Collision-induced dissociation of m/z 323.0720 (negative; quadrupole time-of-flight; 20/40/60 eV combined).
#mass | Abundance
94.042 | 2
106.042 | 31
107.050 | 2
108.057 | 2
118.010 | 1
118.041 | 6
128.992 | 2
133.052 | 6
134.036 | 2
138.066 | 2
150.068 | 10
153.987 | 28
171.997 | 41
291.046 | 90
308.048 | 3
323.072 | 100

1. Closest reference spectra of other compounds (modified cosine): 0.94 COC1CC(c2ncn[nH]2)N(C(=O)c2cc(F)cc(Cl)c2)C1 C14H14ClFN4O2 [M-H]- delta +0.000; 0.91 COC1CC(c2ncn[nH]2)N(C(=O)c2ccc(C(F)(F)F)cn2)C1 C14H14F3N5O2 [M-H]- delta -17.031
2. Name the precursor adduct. [M-H]-
3. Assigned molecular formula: C14H14ClFN4O2
4. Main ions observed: 291.046 C13H9ClFN4O-, 171.997 C7H4ClFNO-, 153.987 C7H2ClFN-, 133.052 C6H5N4-, 118.041 C6H4N3-
5. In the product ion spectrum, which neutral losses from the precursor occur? CH4O (methanol) to 291.046
6. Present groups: amide; methoxy; benzene ring; pyrrolidine; aryl fluoride; aryl chloride
7. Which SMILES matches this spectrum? COC1CC(c2ncn[nH]2)N(C(=O)c2ccc(F)c(Cl)c2)C1
